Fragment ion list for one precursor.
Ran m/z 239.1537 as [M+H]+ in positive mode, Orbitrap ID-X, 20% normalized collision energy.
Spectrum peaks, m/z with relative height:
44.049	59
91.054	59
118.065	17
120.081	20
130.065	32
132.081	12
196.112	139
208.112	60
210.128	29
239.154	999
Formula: C16H18N2
Smiles: CN1Cc2c(N)cccc2C(c2ccccc2)C1
Name: Nomifensine
